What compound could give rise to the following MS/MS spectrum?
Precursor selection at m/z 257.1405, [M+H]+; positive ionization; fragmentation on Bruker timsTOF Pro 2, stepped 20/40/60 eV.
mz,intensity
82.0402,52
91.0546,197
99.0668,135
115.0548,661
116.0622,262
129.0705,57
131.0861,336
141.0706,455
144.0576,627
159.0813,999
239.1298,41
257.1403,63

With [M+H]+ as the ion type, we get M = 257.1405 - 1.0073 = 256.1332.
A 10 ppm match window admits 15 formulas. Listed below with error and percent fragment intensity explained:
C11H17FN4O2 -1.3 ppm, 42%
C14H16N4O +3.2 ppm, 93%
C9H22FN2O3P -7.7 ppm, 36%
C9H16F4N4 +8.3 ppm, 21%
C7H13FN10 +9.2 ppm, 56%
Result: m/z 159.0813 explained (C11H11O+, C14H16N4O); not explained (C7H13FN10).
Formula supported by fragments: C14H16N4O, +3.2 ppm, RDBE 9.
Formulas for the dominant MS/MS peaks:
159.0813 C11H11O+, loss of C3H6N4
141.0706 C11H9+, loss of C3H8N4O
131.0861 C10H11+, loss of C4H6N4O
116.0622 C9H8+, loss of C5H9N4O
115.0548 C9H7+, loss of C5H10N4O
Pieces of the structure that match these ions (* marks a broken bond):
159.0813 *C(=O)C1CC1c1ccccc1C
131.0861 *C1CC1c1ccccc1C
116.0622 *c1ccccc1C1CC1*
115.0548 *c1ccccc1C1CC1*
Match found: C14H16N4O / Cc1ccccc1C1CC1C(=O)NCc1nnc[nH]1
